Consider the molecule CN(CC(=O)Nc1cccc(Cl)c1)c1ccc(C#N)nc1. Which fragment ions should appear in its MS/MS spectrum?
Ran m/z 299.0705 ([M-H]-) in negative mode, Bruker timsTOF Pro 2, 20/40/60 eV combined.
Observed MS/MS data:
103.0301 0.54 (C6H3N2-); 126.0116 0.09 (C6H5ClN-)
131.0484 0.08; 132.0570 0.03 (C7H6N3-)
146.0722 0.07 (C8H8N3-); 157.0282 0.33
172.0517 0.21 (C9H6N3O-); 284.0467 0.03 (C14H9ClN4O-)
299.0701 1.00 (C15H12ClN4O-)
